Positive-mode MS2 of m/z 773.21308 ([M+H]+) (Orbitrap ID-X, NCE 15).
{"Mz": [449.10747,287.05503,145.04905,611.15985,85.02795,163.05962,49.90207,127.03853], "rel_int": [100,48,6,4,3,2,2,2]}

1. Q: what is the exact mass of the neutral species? 772.2062
2. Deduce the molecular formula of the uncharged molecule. C33H40O21
3. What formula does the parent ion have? C33H41O21+
4. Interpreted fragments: 611.15985 C27H31O16+; 449.10747 C21H21O11+; 287.05503 C15H11O6+; 145.04905 C6H9O4+
5. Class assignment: Phenylpropanoids and polyketides > Flavonoids
6. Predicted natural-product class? Shikimates and Phenylpropanoids > Flavonoids
7. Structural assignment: O=c1c(OC2OC(CO)C(O)C(O)C2OC2OC(CO)C(O)C(O)C2O)c(-c2ccc(O)cc2)oc2cc(OC3OC(CO)C(O)C(O)C3O)cc(O)c12
8. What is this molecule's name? Kaempferol 3-sophoroside-7-glucoside
